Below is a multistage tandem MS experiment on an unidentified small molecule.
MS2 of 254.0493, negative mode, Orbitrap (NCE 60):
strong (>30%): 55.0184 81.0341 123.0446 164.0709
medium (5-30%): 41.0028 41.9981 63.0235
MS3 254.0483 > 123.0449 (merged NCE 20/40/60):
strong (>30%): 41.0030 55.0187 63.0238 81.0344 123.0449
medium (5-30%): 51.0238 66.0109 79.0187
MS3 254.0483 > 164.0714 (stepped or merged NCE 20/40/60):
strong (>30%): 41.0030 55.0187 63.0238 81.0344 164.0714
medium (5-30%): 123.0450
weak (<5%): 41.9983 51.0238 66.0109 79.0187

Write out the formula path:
C11H12NO4S- -(C2H2O2S)-> C9H10NO2-
Adduct:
[M-H]-
Anyone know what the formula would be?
C11H13NO4S
Proposed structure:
Cc1ccoc1C(=O)NC1(C(=O)O)CCSC1
